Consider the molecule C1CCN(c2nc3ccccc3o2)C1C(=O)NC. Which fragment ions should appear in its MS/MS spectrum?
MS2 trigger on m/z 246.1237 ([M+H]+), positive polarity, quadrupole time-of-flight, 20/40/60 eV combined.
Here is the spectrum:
```text
(246.124; 0.21) (C13H16N3O2+)
(215.082; 0.05) (C12H11N2O2+)
(187.087; 1.00) (C11H11N2O+)
(172.064; 0.02) (C10H8N2O+)
(170.061; 0.04) (C11H8NO+)
(160.076; 0.03) (C10H10NO+)
(159.057; 0.03) (C9H7N2O+)
(145.040; 0.04) (C8H5N2O+)
(135.056; 0.04) (C7H7N2O+)
(120.045; 0.06) (C7H6NO+)
(90.034; 0.06) (C6H4N+)
```
CCS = 152.5
